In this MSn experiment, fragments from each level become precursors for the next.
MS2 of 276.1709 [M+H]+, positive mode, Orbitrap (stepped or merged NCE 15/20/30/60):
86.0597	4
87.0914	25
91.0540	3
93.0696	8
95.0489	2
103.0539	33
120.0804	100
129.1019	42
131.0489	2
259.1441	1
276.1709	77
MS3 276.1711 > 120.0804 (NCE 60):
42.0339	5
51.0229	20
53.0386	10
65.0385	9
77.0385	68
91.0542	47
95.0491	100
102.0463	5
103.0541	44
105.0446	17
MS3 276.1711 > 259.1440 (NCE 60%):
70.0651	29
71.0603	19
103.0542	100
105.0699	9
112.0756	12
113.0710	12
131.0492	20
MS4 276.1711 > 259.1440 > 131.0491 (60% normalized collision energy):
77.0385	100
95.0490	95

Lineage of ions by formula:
C15H22N3O2+ -(C7H12N2O2)-> C8H10N+
C15H22N3O2+ -(H3N)-> C15H19N2O2+ -(C6H12N2O)-> C9H7O+
Formula: C15H21N3O2
Smiles: CC(=O)N1CCN(C(=O)C(N)Cc2ccccc2)CC1
